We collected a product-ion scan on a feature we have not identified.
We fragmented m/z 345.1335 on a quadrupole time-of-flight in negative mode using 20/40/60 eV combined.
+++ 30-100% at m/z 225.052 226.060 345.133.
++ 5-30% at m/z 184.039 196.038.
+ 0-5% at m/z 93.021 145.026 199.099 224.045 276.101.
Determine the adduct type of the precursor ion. [M-H]-. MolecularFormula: C18H17F3N4. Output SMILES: Cc1ccccc1CNC(c1cccc(C(F)(F)F)c1)c1nnc[nH]1.
